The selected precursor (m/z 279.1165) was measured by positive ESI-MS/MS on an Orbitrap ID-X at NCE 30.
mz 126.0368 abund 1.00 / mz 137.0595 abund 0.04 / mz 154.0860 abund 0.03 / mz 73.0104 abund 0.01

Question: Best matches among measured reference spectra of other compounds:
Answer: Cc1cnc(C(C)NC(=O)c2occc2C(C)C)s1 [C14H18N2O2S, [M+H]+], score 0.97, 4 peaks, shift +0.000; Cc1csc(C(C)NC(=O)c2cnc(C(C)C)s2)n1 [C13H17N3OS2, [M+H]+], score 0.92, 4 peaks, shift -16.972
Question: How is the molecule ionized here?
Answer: [M+H]+
Question: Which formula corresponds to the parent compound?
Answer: C14H18N2O2S
Question: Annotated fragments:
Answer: 154.0860 C8H12NO2+; 137.0595 C8H9O2+; 126.0368 C6H8NS+
Question: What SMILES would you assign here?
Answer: O=C(NC(C)c1nc(C)cs1)c1occc1C(C)C
